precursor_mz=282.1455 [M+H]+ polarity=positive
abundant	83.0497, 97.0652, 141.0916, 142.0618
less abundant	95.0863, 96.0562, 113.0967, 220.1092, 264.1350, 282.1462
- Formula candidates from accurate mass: C10H20FN3O5 (-1.7 ppm), C13H19N3O4 (+2.4 ppm), C11H16FN7O (-6.4 ppm); 17 CHNOPSFCl formulas within 10 ppm
- Which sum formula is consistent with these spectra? C13H19N3O4
- Which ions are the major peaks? 142.0618 C5H8N3O2+, 141.0916 C8H13O2+, 113.0967 C7H13O+, 97.0652 C6H9O+, 83.0497 C5H7O+
- Substructures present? carboxylic acid; amide; pyrazole
- Proposed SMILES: n1c(NC(=O)C(C)C2CCOCC2)ccn1CC(=O)O
- Name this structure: 2-{3-[2-(oxan-4-yl)propanamido]-1H-pyrazol-1-yl}acetic acid
- Which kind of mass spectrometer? Bruker timsTOF Pro 2
- Energy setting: 20 eV
- CCS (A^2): 170.6
